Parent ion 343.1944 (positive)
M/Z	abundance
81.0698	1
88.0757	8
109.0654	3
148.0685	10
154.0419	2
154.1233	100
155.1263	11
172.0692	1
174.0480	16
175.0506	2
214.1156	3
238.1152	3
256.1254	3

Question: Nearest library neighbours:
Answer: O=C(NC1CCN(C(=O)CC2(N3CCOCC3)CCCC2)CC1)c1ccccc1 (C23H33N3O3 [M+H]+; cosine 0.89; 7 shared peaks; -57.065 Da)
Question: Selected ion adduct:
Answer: [M+H]+
Question: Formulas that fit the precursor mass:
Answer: C16H24F2N4O2 (+1.1 ppm), C13H31ClN4O2S (+4.4 ppm), C10H27ClN8O3 (-6.8 ppm), C18H27FO5 (+8.4 ppm), C15H26N4O5 (-9.3 ppm); 41 CHNOPSFCl formulas within 10 ppm
Question: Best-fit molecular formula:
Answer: C16H24F2N4O2
Question: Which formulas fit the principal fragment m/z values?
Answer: 256.1254 C12H16F2N3O+, 174.0480 C6H6F2N3O+, 154.1233 C9H16NO+, 148.0685 C5H8F2N3+, 88.0757 C4H10NO+
Question: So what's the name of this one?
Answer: N-[1-(2,2-difluoroethyl)-1H-pyrazol-3-yl]-2-[1-(morpholin-4-yl)cyclopentyl]acetamide
Question: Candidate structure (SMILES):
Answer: O=C(CC1(N2CCOCC2)CCCC1)Nc1ccn(CC(F)F)n1
Question: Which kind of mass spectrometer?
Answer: Bruker timsTOF Pro 2
Question: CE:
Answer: 40 eV
Question: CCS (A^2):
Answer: 175.1
